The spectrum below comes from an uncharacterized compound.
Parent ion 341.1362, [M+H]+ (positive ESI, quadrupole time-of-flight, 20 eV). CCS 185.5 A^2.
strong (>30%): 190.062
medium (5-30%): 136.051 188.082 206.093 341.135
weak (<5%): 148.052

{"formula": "C16H16N6O3", "smiles": "NC(=O)Nc1ccc(NC(=O)CCn2nc3ccccn3c2=O)cc1"}
